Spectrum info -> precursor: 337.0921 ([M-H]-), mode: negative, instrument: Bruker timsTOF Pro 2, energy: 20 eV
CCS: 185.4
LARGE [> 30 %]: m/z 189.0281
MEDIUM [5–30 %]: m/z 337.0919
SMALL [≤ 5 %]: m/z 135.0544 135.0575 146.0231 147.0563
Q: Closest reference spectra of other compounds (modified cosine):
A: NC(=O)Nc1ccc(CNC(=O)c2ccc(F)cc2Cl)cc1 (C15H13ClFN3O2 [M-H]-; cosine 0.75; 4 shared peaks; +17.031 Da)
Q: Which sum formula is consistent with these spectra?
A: C15H13F3N4O2
Q: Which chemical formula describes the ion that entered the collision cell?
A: C15H12F3N4O2-
Q: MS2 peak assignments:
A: 189.0281 C7H4F3N2O-
Q: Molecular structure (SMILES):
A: NC(=O)Nc1ccc(CNC(=O)c2ccc(C(F)(F)F)cn2)cc1
